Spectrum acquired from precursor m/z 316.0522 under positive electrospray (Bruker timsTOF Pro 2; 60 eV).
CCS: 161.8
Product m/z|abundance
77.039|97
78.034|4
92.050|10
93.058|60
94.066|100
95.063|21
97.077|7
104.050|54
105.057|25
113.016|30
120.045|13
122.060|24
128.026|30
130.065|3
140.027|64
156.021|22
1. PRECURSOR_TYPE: [M+H]+
2. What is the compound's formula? C12H14ClN3O3S
3. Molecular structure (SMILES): O=S(=O)(Nc1cccc(CO)c1Cl)c1cn(C)c(C)n1
